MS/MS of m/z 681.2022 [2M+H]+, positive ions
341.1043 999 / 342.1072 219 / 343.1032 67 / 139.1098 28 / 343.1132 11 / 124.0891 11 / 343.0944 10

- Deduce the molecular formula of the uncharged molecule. C15H15F3N4S
- Peak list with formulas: 341.1043 C15H16F3N4S+
- Give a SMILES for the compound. CCCn1c(C)nnc1CSc1ccc(C#N)c(C(F)(F)F)c1
- Instrument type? Bruker timsTOF Pro 2
- Collision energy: 40 eV
- Collision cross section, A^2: 233.8
